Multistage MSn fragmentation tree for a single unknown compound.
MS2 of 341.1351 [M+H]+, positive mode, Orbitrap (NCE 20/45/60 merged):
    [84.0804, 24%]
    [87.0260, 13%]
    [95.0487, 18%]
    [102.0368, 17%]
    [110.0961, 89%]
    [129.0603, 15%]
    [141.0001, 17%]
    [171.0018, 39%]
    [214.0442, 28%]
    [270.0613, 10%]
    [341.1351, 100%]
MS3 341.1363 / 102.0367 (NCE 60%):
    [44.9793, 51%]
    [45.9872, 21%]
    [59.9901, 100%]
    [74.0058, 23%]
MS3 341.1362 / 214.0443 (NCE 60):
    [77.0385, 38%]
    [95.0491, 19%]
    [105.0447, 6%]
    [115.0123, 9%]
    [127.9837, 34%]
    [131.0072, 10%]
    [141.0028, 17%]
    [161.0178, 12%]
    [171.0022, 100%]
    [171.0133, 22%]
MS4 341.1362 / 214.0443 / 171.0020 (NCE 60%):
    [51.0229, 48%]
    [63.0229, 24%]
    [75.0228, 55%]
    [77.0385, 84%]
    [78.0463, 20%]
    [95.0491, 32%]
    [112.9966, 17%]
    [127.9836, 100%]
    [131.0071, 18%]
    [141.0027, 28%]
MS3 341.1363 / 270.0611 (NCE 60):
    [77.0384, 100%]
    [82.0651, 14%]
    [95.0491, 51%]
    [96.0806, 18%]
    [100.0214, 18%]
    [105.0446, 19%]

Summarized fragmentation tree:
C16H25N2O2S2+, minus C12H17NO2S gives C4H8NS+
C16H25N2O2S2+, minus C4H9N gives C12H16NO2S2+
Question: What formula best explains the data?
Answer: C16H24N2O2S2
Question: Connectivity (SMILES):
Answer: O=S(=O)(c1ccccc1)N1CCCSCC1CN1CCCC1
